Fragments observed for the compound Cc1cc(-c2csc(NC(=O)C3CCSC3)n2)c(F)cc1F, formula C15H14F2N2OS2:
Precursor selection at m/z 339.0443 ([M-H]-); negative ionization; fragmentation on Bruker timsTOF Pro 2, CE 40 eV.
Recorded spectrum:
205.024 <100%> C10H6FN2S-
225.031 <57%> C10H7F2N2S-
155.029 <29%> C6H7N2OS-
101.007 <25%> C4H5OS-
204.017 <19%> C10H5FN2S-
339.045 <8%> C15H13F2N2OS2-
319.038 <4%> C15H12FN2OS2-
Ion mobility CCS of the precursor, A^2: 181.4
